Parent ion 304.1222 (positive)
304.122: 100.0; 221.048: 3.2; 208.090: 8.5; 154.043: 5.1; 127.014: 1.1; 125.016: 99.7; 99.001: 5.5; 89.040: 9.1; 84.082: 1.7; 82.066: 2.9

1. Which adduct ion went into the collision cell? [M+H]+
2. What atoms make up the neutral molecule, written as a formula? C16H18ClN3O
3. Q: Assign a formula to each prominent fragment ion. 208.090 C12H15ClN+, 154.043 C8H9ClN+, 125.016 C7H6Cl+, 89.040 C7H5+
4. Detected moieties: tertiary amine, benzene ring, piperidine, aryl chloride
5. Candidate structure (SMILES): Clc1cccc(CN2CCC(Oc3cnccn3)CC2)c1
6. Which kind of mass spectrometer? Bruker timsTOF Pro 2
7. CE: stepped 20/40/60 eV
8. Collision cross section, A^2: 177.3
